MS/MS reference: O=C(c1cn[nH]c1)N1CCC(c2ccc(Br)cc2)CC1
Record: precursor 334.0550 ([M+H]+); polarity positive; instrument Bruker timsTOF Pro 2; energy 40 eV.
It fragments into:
# Abundant
95.024 [C4H3N2O+]; 240.039 [C11H15BrN+]
# Less abundant
84.082 [C5H10N+]; 129.070 [C10H9+]; 168.966 [C7H6Br+]; 334.054 [C15H17BrN3O+]
